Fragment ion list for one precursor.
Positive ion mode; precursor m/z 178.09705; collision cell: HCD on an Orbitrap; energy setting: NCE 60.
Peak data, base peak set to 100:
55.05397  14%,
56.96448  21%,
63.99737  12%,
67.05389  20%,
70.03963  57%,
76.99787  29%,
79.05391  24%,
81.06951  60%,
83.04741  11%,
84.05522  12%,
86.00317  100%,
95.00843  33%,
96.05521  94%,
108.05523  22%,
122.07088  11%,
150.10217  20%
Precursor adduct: [M+H-H2O]+. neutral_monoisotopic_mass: 195.1008. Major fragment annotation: 96.05521 C4H6N3+, 81.06951 C6H9+, 70.03963 C2H4N3+. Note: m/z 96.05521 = C4H6N3+. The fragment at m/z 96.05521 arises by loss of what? C5H6O. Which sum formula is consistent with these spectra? C9H13N3O2. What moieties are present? carboxylic acid. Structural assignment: O=C(O)C1CCC(c2ncn[nH]2)CC1.
